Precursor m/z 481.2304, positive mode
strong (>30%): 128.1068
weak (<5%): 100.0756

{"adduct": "[M+H]+", "neutral_mass": "480.2234", "candidate_formulas": "C19H33FN4O9 (-0.1 ppm), C23H42ClO4PS (+0.3 ppm), C23H28N8O4 (-0.5 ppm), C19H32F3N6O3P (+1.2 ppm), C16H33F4N6O4P (-1.2 ppm); 119 CHNOPSFCl formulas within 5 ppm", "formula": "C23H28N8O4", "fragments": "128.1068 C7H14NO+", "diagnostic_ions": "100.0756 = methylene-morpholinium", "rdbe": "14", "class": "Benzodiazines", "groups": "methoxy; tertiary amine; benzene ring; morpholine; pyrimidine", "name": "Copanlisib", "smiles": "COc1c(OCCCN2CCOCC2)ccc2c3n(c(=NC(=O)c4cnc(N)nc4)nc12)CCN3", "instrument": "Orbitrap ID-X", "collision_energy": "NCE 30%"}
